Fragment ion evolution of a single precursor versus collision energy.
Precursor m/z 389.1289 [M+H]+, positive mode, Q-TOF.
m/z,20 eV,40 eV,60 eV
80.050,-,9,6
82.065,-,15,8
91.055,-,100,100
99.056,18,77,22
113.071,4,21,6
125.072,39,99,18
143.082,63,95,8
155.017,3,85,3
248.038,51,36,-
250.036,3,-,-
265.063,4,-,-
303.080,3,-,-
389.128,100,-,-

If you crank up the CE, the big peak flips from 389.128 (C18H21N4O4S+) to 91.055 (C7H7+).
- Give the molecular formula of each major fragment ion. 248.038 C12H10NO3S+, 155.017 C7H7O2S+, 125.072 C6H9N2O+, 113.071 C5H9N2O+, 99.056 C4H7N2O+, 91.055 C7H7+, 82.065 C5H8N+
- What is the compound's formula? C18H20N4O4S
- Please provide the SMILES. Cc1ccc(S(=O)(=O)n2ccc(C(=O)N3CC(N4CCNC4=O)C3)c2)cc1
